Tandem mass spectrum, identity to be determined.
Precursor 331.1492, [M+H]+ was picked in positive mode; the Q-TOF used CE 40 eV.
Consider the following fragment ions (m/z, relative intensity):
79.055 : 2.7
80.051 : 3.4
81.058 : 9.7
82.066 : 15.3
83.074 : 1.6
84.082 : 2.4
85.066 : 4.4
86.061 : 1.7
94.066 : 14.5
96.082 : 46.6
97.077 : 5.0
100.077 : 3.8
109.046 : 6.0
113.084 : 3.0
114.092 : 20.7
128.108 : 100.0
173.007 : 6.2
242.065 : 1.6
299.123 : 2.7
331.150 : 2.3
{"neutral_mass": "330.1413", "precursor_ion": "C15H24FN2O3S+", "fragments": "173.007 C7H6FO2S+; 128.108 C7H14NO+; 114.092 C6H12NO+; 109.046 C7H6F+; 97.077 C5H9N2+; 96.082 C6H10N+; 82.066 C5H8N+; 81.058 C5H7N+", "formula": "C15H23FN2O3S", "smiles": "COC1CC(CN(C)S(=O)(=O)c2cc(C)cc(F)c2)N(C)C1"}
